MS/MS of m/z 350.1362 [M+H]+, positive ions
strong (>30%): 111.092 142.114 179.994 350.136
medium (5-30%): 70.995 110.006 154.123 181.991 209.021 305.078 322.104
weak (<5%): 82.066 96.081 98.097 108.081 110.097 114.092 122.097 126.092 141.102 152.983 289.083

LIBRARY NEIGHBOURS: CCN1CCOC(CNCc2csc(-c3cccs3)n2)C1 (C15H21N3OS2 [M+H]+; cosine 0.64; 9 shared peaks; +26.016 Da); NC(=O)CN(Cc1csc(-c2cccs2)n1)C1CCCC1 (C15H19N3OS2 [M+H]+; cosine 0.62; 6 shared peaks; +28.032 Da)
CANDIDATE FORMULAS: C11H22F3N3O4S (+1.8 ppm), C17H23N3OS2 (+1.9 ppm), C9H19F4N7OS (-5.4 ppm), C11H19F4N3O5 (+8.1 ppm); 71 CHNOPSFCl formulas within 10 ppm
FORMULA: C17H23N3OS2
FRAGMENTS: 322.104 C15H20N3OS2+; 305.078 C15H17N2OS2+; 289.083 C15H17N2S2+; 209.021 C9H9N2S2+; 179.994 C8H6NS2+; 154.123 C9H16NO+; 111.092 C6H11N2+; 110.006 C5H4NS+
NEUTRAL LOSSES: C2H4 (ethylene) to 322.104
GROUPS: alcohol, tertiary amine, piperidine, pyrrolidine, thiophene, thiazole
SMILES: OCCN1CCCC2C1CCN2Cc1csc(-c2cccs2)n1
INSTRUMENT: Bruker timsTOF Pro 2
COLLISION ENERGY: 20/40/60 eV combined
CCS: 176.8
